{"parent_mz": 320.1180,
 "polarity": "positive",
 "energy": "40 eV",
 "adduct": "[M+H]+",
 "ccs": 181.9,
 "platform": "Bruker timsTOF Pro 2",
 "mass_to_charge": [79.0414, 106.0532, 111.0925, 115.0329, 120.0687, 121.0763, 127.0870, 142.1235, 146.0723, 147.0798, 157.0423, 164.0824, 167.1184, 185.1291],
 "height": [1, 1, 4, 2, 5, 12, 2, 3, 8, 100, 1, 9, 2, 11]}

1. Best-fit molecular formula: C14H17N5O2S
2. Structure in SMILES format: CCn1cc(S(=O)(=O)Nc2ccc3[nH]c(C)nc3c2)nc1C
